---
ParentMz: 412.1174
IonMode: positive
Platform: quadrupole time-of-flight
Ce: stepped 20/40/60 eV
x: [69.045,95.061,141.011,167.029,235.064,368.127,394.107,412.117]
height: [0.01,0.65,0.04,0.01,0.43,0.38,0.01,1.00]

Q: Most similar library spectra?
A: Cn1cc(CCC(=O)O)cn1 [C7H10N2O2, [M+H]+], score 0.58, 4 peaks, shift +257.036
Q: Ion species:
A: [M+H]+
Q: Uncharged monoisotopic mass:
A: 411.1098
Q: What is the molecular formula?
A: C20H18ClN5O3
Q: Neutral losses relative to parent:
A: CO2 (carbon dioxide) to 368.127
Q: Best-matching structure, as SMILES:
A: O=C(O)c1n[nH]c2ccc(NCc3ccc(OCCn4ccnc4)c(Cl)c3)cc12
